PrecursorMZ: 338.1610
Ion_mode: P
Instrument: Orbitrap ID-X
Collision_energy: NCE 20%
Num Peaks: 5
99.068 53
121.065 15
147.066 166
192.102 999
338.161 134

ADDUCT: [M+H]+
CANDIDATE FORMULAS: C14H24FNO7 (+0.1 ppm), C18H19N5O2 (-0.4 ppm), C10H21ClFN9O (-1.3 ppm), C13H19F4N5O (+3.4 ppm), C15H20FN5O3 (-3.8 ppm); 18 CHNOPSFCl formulas within 5 ppm
FORMULA: C18H19N5O2
PRECURSOR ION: C18H20N5O2+
FRAGMENTS: 192.102 C11H14NO2+, 147.066 C7H7N4+
GROUPS: amide; benzene ring; imidazole
SMILES: CC(Oc1ccccc1)C(=O)NCCn1ccnc1-c1cnccn1
